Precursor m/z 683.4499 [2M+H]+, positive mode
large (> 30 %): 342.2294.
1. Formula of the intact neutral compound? C19H27N5O
2. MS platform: Bruker timsTOF Pro 2
3. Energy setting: 20 eV
4. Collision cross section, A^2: 284.0
